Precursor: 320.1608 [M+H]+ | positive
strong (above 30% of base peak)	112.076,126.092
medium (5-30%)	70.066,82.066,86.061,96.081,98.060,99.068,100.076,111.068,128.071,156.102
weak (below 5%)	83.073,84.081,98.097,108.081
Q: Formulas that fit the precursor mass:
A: C8H23ClFN7O3 (+0.1 ppm), C16H21N3O4 (+1.0 ppm), C11H21F4N3O3 (+5.1 ppm); 30 CHNOPSFCl formulas within 10 ppm
Q: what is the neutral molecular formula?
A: C16H21N3O4
Q: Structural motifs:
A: amide; tertiary amine; benzene ring; morpholine
Q: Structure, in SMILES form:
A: NC(=O)c1ccccc1NC(=O)CN1CCOC2COCCC21
Q: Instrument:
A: Bruker timsTOF Pro 2
Q: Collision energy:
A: 60 eV
Q: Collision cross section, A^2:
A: 178.2
